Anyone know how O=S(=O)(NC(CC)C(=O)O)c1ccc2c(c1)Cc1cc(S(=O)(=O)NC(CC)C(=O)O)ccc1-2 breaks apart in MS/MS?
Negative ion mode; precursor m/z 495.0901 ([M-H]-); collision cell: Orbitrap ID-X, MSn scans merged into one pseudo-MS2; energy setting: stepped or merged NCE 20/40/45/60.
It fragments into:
181.0651 100
180.0574 37
165.0702 33
229.0317 29
211.0213 27
180.0811 26
244.0426 25 C13H10NO2S-
308.0040 18
245.0266 17
260.0373 9
79.9809 6 H2NO2S-
179.0494 6
183.0265 6
179.0733 5
63.9621 4 O2S-
292.9933 4
